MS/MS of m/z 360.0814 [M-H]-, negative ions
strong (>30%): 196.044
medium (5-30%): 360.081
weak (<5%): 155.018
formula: C17H16FN3O3S
precursor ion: C17H15FN3O3S-
fragments: 196.044 C9H10NO2S-
smiles: CC(NS(=O)(=O)Cc1ccccc1)c1nc(-c2ccc(F)cc2)no1
instrument: Bruker timsTOF Pro 2
collision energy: 20 eV
ccs: 183.3
